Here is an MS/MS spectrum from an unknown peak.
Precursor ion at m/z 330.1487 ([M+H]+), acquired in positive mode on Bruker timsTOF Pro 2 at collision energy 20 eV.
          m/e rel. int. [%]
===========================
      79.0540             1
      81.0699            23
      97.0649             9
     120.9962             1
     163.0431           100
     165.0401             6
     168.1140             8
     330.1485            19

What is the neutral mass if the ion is [M+H]+? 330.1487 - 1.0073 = 329.1414 Da.
Neutral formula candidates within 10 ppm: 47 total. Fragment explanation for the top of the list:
C12H17F2N7O2 +0.7 ppm, 100%
C14H23N3O4S +1.5 ppm, 100%
C16H21F2NO4 -7.4 ppm, 100%
In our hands C14H23N3O4S and C12H17F2N7O2 covered the product ions equally; we went with C14H23N3O4S (+1.5 ppm, RDBE 5).
With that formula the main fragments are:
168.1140 C8H14N3O+, loss of C6H10O3S
163.0431 C6H11O3S+, loss of C8H13N3O
97.0649 C6H9O+, loss of C8H15N3O3S
81.0699 C6H9+, loss of C8H15N3O4S
What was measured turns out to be Cc1noc(C2CCCN(S(=O)(=O)CCC3CCCO3)C2)n1, i.e. C14H23N3O4S.
